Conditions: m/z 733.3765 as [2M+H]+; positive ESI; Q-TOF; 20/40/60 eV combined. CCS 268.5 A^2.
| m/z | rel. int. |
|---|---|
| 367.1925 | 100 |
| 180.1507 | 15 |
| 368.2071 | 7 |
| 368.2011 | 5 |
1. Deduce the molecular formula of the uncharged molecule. C21H23FN4O
2. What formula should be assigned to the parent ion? C42H47F2N8O2+
3. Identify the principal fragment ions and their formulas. 367.1925 C21H24FN4O+
4. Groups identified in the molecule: amide, benzene ring, piperidine, imidazole, aryl fluoride
5. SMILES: Cn1ccnc1CC1CCN(C(=O)c2c[nH]cc2-c2ccc(F)cc2)CC1
